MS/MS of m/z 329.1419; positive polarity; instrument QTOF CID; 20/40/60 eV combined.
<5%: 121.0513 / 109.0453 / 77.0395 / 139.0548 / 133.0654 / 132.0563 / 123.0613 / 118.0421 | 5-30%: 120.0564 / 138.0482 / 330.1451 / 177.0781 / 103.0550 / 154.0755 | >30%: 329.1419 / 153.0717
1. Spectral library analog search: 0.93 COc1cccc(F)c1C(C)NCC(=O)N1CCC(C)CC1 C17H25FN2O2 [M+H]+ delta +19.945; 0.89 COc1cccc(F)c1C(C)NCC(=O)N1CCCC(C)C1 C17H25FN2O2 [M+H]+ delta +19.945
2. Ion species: [M+H]+
3. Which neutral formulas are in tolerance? C14H26F2O2S2 (+1.2 ppm), C17H17FN4O2 (+3.3 ppm), C20H16N4O (+6.7 ppm), C12H26ClN2O4P (+8.4 ppm), C14H18F6N2 (-8.5 ppm); 51 CHNOPSFCl formulas within 10 ppm
4. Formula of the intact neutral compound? C17H17FN4O2
5. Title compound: 2-(1H-1,2,3-benzotriazol-1-yl)-N-[1-(3-fluoro-4-methoxyphenyl)ethyl]acetamide
6. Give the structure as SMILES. c1cccc2c1nnn2CC(=O)NC(C)c1ccc(OC)c(F)c1
